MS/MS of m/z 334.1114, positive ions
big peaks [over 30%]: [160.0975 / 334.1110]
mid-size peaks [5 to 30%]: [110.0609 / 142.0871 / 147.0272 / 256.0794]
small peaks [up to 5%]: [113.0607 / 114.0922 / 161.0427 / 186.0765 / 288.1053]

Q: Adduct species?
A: [M+H]+
Q: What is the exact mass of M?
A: 333.1035
Q: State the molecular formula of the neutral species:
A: C17H19NO4S
Q: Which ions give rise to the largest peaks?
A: 256.0794 C15H14NOS+, 160.0975 C7H14NO3+, 147.0272 C9H7S+, 142.0871 C7H12NO2+, 110.0609 C6H8NO+
Q: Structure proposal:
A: COCC1(C(=O)O)CCN(C(=O)Cc2csc3ccccc23)C1
Q: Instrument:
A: Bruker timsTOF Pro 2
Q: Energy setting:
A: 20 eV
Q: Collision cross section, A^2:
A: 178.3
